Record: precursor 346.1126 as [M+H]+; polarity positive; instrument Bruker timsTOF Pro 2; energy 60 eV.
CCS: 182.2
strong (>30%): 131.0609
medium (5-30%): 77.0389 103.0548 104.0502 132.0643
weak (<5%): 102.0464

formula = C18H17ClFN3O
smiles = Clc1cc(F)ccc1C1CN(Cc2ccc3cn[nH]c3c2)CCO1
